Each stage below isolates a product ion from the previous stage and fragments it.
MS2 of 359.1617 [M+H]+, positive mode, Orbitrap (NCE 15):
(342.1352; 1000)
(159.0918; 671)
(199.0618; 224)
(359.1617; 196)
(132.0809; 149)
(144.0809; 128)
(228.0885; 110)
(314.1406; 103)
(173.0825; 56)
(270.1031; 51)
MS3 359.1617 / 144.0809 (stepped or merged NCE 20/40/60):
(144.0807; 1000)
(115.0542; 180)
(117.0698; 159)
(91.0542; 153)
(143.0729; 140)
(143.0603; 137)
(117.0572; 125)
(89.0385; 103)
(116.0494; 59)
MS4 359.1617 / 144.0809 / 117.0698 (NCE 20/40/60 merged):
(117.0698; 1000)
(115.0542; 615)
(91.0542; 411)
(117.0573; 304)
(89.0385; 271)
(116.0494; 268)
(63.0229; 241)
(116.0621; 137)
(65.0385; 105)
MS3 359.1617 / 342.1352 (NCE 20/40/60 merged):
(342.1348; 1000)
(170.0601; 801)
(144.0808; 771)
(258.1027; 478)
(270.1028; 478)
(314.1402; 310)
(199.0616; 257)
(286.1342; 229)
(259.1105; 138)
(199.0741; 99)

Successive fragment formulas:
C20H19N6O+, minus C10H9N5O gives C10H10N+, minus CHN gives C9H9+
C20H19N6O+, minus H3N gives C20H16N5O+
- From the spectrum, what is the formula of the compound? C20H18N6O
- Proposed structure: C(=NNC(=O)C(N)Cc1c[nH]c2ccccc12)c1ccc2nccnc2c1
- Proposed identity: Rhosin
